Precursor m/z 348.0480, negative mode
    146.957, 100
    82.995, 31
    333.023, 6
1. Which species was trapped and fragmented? [M-H]-
2. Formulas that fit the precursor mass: C15H15N3O3S2 (-0.6 ppm), C10H16ClN7OS2 (+1.9 ppm), C16H8FN7S (+2.0 ppm), C23H11NOS (-2.5 ppm); 53 CHNOPSFCl formulas within 5 ppm
3. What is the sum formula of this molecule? C15H15N3O3S2
4. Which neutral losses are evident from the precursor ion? CH3 (a methyl radical) to 333.023
5. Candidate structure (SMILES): Cc1c(NS(=O)(=O)c2cccs2)c(=O)n(-c2ccccc2)n1C
6. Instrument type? Orbitrap ID-X
7. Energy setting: 30% (normalized)
